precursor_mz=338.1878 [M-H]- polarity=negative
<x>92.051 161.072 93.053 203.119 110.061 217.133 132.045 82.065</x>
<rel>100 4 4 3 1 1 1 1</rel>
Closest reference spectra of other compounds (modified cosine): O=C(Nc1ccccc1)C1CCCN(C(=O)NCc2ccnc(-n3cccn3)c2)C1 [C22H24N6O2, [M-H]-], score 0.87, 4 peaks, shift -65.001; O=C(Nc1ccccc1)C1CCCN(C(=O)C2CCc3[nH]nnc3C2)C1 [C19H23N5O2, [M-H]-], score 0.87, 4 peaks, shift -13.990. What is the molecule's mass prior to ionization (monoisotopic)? 339.1947. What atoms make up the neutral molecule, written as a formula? C20H25N3O2. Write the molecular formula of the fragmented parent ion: C20H24N3O2-. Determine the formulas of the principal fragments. 203.119 C12H15N2O-, 161.072 C9H9N2O-, 92.051 C6H6N-. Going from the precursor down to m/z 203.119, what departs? C8H9NO. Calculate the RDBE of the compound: 10. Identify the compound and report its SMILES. CC(C)CN(CC(=O)Nc1ccccc1)CC(=O)Nc1ccccc1. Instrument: Bruker timsTOF Pro 2. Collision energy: 40 eV. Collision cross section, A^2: 186.5.
